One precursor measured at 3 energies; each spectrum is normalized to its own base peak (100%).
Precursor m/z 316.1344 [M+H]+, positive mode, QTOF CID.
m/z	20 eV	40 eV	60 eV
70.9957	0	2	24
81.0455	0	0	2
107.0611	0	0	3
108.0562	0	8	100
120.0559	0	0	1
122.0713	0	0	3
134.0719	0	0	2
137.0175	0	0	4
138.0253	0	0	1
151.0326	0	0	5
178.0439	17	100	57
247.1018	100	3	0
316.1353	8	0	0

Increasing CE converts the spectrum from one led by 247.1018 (C12H15N4S+) to one led by 108.0562 (C5H6N3+).
{"formula": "C14H17N7S", "smiles": "Cn1ccc(-c2nc(CN3CCCC3c3ncn[nH]3)cs2)n1", "name": "5-[(2S)-1-{[2-(1-methyl-1H-pyrazol-3-yl)-1,3-thiazol-4-yl]methyl}pyrrolidin-2-yl]-1H-1,2,4-triazole"}
